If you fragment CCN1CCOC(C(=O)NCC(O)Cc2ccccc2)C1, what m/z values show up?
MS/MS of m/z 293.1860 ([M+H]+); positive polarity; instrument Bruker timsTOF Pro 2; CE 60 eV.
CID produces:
84.0815 [999]; 91.0550 [473]; 114.0918 [473]; 115.0548 [440]; 86.0971 [299]; 117.0704 [185]; 85.0529 [89]; 86.0605 [54]; 112.0760 [22]
CCS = 176.1
